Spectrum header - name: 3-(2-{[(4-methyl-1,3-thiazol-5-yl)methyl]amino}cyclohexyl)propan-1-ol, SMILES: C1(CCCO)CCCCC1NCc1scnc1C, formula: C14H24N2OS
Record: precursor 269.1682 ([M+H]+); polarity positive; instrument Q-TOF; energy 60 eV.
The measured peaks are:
|m/z|INTENSITY|label|
|:---|:---|:---|
|77.039|2|C6H5+|
|79.055|7|C6H7+|
|81.070|9|C6H9+|
|85.011|69||
|100.022|8|C4H6NS+|
|112.022|100|C5H6NS+|
CCS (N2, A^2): 162.4
